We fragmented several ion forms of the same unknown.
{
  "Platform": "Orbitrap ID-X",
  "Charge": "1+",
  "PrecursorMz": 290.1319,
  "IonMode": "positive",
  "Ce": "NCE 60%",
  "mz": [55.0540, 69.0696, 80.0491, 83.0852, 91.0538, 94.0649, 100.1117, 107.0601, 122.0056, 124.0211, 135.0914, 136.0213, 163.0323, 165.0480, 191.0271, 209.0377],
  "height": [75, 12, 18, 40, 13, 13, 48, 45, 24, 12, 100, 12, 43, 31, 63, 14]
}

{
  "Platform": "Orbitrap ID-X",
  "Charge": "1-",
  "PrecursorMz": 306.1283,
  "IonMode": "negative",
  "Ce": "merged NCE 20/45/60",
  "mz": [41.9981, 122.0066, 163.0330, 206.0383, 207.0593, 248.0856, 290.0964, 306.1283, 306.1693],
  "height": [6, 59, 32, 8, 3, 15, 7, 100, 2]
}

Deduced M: 307.1352 from 290.1319 as [M+H-H2O]+; 307.1356 from 306.1283 as [M-H]-.
FORMULA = C15H21N3O2S
FRAGMENTS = from the [M+H-H2O]+ precursor, 191.0271 C9H7N2OS+, 163.0323 C8H7N2S+, 135.0914 C8H11N2+, 100.1117 C6H14N+, 55.0540 C4H7+
SMILES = Cc1nc(-c2c[nH]c(C(=O)NC(C)(C)C(C)(C)O)c2)cs1
